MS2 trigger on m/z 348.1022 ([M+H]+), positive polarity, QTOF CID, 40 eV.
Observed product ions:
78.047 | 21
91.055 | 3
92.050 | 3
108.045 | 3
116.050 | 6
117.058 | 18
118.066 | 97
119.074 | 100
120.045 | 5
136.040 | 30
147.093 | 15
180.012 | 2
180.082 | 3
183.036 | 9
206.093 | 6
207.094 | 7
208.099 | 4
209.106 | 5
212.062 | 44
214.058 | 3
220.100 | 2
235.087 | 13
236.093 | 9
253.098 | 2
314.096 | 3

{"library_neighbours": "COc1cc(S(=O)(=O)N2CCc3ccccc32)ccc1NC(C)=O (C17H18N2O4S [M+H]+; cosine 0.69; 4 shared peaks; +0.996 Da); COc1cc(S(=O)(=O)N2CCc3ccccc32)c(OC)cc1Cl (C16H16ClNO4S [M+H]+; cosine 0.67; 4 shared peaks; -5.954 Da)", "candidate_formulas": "C15H22ClNO4S (-2.5 ppm), C16H17N3O4S (+2.7 ppm), C14H19FNO6P (+4.4 ppm), C18H15F2NO4 (-5.7 ppm); 87 CHNOPSFCl formulas within 10 ppm", "formula": "C16H17N3O4S", "fragments": "212.062 C9H12N2O2S+; 119.074 C8H9N+; 118.066 C8H8N+", "smiles": "CNS(=O)(=O)c1ccc2c(c1)N(Cc1ccccc1[N+](=O)[O-])CC2", "name": "N-methyl-1-[(2-nitrophenyl)methyl]-2,3-dihydro-1H-indole-6-sulfonamide"}
